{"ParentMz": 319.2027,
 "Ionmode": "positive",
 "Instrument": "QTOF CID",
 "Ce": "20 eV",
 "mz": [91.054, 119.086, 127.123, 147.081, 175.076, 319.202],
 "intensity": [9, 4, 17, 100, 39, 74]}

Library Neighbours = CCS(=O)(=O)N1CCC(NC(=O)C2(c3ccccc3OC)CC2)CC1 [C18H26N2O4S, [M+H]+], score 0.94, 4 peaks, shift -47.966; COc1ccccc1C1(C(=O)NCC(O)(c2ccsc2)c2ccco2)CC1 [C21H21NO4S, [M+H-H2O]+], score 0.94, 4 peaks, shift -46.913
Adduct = [M+H]+
Formula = C18H26N2O3
Smiles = COc1ccccc1C1(C(=O)N2CCN(CC(C)O)CC2)CC1
